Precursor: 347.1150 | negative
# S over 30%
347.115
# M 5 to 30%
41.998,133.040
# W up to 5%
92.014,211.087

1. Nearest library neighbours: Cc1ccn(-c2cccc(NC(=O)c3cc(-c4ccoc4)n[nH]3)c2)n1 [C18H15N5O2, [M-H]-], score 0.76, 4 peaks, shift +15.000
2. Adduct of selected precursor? [M-H]-
3. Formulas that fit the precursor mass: C19H16N4O3 (+0.1 ppm), C11H18ClFN8O2 (-0.7 ppm), C12H26Cl2N2O5 (+1.1 ppm), C12H22F2O9 (-2.6 ppm), C10H25ClN4O5S (-3.3 ppm); 42 CHNOPSFCl formulas within 5 ppm
4. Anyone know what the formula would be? C19H16N4O3
5. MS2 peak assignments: 133.040 C7H5N2O-; 41.998 CNO-
6. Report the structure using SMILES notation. c1ccc(-c2cc(C(=O)Nc3cccc(-c4nc(C)c(C)o4)c3)n[nH]2)o1
7. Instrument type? Orbitrap ID-X
8. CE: 20% (normalized)
